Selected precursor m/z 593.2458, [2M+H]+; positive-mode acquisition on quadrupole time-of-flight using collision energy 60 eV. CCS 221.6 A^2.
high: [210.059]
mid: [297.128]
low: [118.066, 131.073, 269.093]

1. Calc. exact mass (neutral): 296.1195
2. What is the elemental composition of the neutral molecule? C14H20N2O3S
3. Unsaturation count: 6
4. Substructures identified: secondary amine; aniline nitrogen; sulfonamide; benzene ring
5. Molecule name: 2-(3-{[(oxolan-3-yl)amino]methyl}phenyl)-1lambda6,2-thiazolidine-1,1-dione
6. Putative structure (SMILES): O=S1(=O)CCCN1c1cccc(CNC2CCOC2)c1
